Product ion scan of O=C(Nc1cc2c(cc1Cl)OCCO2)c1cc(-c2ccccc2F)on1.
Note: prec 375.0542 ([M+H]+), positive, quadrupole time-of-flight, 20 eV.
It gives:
(123.025,14) | (151.039,2) | (164.051,6) | (184.016,6) | (185.023,6) | (190.030,36) | (212.011,14) | (311.083,9) | (312.089,7) | (320.048,5) | (339.077,3) | (340.085,74) | (357.044,14) | (375.055,100)
CCS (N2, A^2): 184.1
